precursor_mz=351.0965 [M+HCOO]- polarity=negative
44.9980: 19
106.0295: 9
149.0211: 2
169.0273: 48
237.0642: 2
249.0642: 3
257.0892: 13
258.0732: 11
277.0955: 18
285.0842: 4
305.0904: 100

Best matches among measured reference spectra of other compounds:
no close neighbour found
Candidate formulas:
C11H19FN4OS2 (-0.4 ppm), C10H21ClF2N2O2S (+0.9 ppm), C16H13F3N2O (+1.0 ppm), C7H20Cl2N6O3 (+3.0 ppm), C19H12F2N2 (+4.7 ppm); 28 CHNOPSFCl formulas within 5 ppm
Top-ranked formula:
C16H13F3N2O
Peak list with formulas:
305.0904 C16H12F3N2O-; 277.0955 C15H12F3N2-; 258.0732 C15H10F2NO-; 257.0892 C15H11F2N2-; 169.0273 C9H4F3-
SMILES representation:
N#CC1(CC(=O)NCC#Cc2ccc(C(F)(F)F)cc2)CC1
Instrument:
Orbitrap ID-X
Which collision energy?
merged NCE 15/20/60
